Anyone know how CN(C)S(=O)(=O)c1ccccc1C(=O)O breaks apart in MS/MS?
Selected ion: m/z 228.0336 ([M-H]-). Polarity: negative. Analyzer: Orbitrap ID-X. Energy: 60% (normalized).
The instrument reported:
63.9620(22), 64.9698(6), 79.9569(100), 93.0342(3), 141.0016(2)
